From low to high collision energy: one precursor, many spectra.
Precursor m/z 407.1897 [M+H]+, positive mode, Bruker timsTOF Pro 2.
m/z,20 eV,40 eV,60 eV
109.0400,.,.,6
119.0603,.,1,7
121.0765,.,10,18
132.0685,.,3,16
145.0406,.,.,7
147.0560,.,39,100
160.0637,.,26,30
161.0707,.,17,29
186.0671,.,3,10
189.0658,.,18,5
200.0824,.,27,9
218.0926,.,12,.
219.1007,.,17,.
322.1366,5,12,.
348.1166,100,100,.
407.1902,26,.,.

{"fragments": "348.1166 C17H16F2N3O3+, 322.1366 C16H18F2N3O2+, 218.0926 C11H12N3O2+, 200.0824 C11H10N3O+, 189.0658 C10H9N2O2+, 161.0707 C9H9N2O+, 132.0685 C8H8N2+, 121.0765 C7H9N2+", "formula": "C20H24F2N4O3", "smiles": "CC(C)NC(=O)c1cnn2c1CC(CNC(=O)COc1ccc(F)cc1F)CC2"}
